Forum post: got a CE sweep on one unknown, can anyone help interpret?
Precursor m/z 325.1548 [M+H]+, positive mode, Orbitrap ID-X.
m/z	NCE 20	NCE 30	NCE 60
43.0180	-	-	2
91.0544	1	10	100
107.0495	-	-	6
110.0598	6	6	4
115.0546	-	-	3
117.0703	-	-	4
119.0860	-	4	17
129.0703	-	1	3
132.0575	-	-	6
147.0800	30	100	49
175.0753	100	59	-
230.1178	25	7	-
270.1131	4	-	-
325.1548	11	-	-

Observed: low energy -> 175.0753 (C11H11O2+) base peak; high energy -> 91.0544 (C7H7+) base peak.
1. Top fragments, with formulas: 230.1178 C14H16NO2+; 175.0753 C11H11O2+; 147.0800 C10H11O+; 119.0860 C9H11+; 91.0544 C7H7+
2. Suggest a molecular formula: C19H20N2O3
3. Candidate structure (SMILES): COc1ccccc1C1(C(=O)N2CC(Oc3ccncc3)C2)CC1
